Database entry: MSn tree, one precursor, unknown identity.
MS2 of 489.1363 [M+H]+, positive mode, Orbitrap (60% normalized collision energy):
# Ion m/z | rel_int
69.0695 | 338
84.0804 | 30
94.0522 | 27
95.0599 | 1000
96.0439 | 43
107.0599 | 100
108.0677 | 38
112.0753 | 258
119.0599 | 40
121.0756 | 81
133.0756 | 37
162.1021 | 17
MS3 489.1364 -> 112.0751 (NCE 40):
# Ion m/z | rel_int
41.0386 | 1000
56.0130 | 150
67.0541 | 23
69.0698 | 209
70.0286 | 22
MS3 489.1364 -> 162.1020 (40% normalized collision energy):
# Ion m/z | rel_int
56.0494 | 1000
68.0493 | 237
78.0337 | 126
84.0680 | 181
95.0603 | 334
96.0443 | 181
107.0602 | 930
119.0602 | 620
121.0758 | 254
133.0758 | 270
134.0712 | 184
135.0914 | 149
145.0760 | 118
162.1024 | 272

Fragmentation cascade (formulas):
C21H25N6O4S2+ -(C15H15N5O3S2)-> C6H10NO+
C21H25N6O4S2+ -(C12H13N3O4S2)-> C9H12N3+
FORMULA	C21H24N6O4S2
SMILES	O=C(c1nnc(-c2csc(S(=O)(=O)N3CCN(c4ccccn4)CC3)c2)o1)N1CCCCC1
NAME	1-({4-[5-(PIPERIDINE-1-CARBONYL)-1,3,4-OXADIAZOL-2-YL]THIOPHEN-2-YL}SULFONYL)-4-(PYRIDIN-2-YL)PIPERAZINE
